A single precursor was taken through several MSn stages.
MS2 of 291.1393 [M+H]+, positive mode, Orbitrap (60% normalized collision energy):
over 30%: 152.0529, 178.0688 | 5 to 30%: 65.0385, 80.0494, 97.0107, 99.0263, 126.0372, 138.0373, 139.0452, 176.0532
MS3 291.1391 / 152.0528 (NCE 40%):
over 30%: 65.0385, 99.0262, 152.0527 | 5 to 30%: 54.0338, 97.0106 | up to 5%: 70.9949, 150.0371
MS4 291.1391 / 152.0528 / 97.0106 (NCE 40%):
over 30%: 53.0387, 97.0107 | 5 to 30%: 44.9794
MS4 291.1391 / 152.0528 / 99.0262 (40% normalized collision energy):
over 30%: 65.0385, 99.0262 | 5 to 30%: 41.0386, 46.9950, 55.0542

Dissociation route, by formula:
C13H19N6S+, minus C5H9N5 gives C8H10NS+, minus C3H5N gives C5H5S+
C13H19N6S+, minus C5H9N5 gives C8H10NS+, minus C3H3N gives C5H7S+
Formula	C13H18N6S
Smiles	Cn1nnnc1N1CCCC(c2nc3c(s2)CCC3)C1
